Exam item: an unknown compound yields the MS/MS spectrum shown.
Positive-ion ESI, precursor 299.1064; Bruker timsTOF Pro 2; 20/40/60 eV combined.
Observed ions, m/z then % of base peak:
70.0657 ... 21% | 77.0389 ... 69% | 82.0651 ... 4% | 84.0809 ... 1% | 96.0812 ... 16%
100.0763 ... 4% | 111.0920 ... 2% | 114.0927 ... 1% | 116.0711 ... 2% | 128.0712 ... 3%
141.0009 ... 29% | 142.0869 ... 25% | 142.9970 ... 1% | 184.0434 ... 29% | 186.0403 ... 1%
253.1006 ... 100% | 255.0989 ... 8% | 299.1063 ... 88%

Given [M+H]+, one obtains M = 299.1064 - 1.0073 = 298.0991 Da.
Neutral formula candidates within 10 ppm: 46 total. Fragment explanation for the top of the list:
C13H18N2O4S +1.3 ppm, 96%
C10H16F2N2O6 +5.0 ppm, 59%
C9H17F2N4O3P -5.1 ppm, 78%
C11H15FN6OS -7.0 ppm, 69%
C13H18N2O4S (+1.3 ppm, RDBE 6) gives the best fit to the product ions.
Candidate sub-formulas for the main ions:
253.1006 C12H17N2O2S+, loss of formic acid (or H2O + CO) (CH2O2)
184.0434 C8H10NO2S+, loss of C5H9NO2
142.0869 C7H12NO2+, loss of C6H7NO2S
141.0009 C6H5O2S+, loss of C7H14N2O2
100.0763 C5H10NO+, loss of C8H9NO3S
96.0812 C6H10N+, loss of C7H9NO4S
82.0651 C5H8N+, loss of C8H11NO4S
77.0389 C6H5+, loss of C7H14N2O4S; phenyl
70.0657 C4H8N+, loss of C9H11NO4S; pyrrolinium (proline/pyrrolidine immonium)
Answer: C13H18N2O4S, O=C(O)C1CCCN1CCNS(=O)(=O)c1ccccc1
